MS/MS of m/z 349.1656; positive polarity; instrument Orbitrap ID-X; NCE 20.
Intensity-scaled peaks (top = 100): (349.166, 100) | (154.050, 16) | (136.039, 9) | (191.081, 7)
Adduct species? [M+H]+
Elemental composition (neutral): C20H20N4O2
Structure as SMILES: Cn1cccc(C(=O)N2CC(n3c(C4CC4)nc4ccccc43)C2)c1=O
